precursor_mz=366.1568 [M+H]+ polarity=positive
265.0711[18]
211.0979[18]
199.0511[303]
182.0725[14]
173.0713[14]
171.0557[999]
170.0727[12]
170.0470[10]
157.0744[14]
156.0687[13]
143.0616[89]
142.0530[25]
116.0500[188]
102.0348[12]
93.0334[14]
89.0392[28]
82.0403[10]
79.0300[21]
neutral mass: 365.1488
candidate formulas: C10H21FN9O3P (+1.7 ppm), C18H27Cl2F2N (+1.8 ppm), C19H19N5O3 (+2.0 ppm), C16H26ClF2N3S (-2.4 ppm), C17H29Cl2NO3 (-8.0 ppm); 73 CHNOPSFCl formulas within 10 ppm
formula: C19H19N5O3
fragments: 199.0511 C11H7N2O2+, 171.0557 C10H7N2O+, 116.0500 C8H6N+
smiles: O=C(Nc1cnn(CC2CCCO2)c1)c1cccc(Oc2cnccn2)c1
name: N-{1-[(oxolan-2-yl)methyl]-1H-pyrazol-4-yl}-3-(pyrazin-2-yloxy)benzamide
instrument: Bruker timsTOF Pro 2
collision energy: 60 eV
ccs: 200.7
